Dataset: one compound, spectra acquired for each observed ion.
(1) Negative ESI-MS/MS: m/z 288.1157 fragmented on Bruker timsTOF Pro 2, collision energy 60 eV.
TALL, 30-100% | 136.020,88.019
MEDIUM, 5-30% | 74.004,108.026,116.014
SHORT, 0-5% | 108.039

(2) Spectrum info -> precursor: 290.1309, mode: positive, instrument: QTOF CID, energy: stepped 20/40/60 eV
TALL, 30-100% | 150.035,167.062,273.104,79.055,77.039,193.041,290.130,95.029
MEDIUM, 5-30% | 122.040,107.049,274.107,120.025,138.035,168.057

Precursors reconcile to 289.1230 from 288.1157 as [M-H]-; 289.1236 from 290.1309 as [M+H]+.
Q: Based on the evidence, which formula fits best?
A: C15H16FN3O2
Q: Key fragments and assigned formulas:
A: from the [M-H]- precursor, 136.020 C7H3FNO-; 116.014 C7H2NO-; 108.026 C6H3FN-; 88.019 C6H2N-
Q: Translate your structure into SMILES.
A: C12CC1C(C(=O)NCc1noc3ccc(F)cc13)CC2N
Q: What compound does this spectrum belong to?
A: rac-(1R,2R,4S,5S)-4-amino-N-[(5-fluoro-1,2-benzoxazol-3-yl)methyl]bicyclo[3.1.0]hexane-2-carboxamide
